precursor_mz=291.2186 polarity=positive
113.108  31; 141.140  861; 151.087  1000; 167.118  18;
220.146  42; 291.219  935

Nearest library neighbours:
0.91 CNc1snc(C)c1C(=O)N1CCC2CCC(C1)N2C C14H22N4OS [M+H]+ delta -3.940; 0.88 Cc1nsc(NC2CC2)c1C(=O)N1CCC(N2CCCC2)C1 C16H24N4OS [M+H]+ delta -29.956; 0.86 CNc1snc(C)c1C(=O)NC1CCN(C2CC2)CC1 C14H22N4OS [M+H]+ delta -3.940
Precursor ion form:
[M+H]+
Formulas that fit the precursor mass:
C16H26N4O (+2.3 ppm), C16H34S2 (+3.9 ppm), C15H30O5 (+6.9 ppm), C9H23FN10 (+7.6 ppm); 8 CHNOPSFCl formulas within 10 ppm
Identify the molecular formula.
C16H26N4O
What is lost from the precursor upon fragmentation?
C4H9N (pyrrolidine) to 220.146
SMILES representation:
Cc1n[nH]c(C(C)C)c1C(=O)N1CCC(N2CCCC2)C1
Instrument:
Bruker timsTOF Pro 2
CE:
20 eV
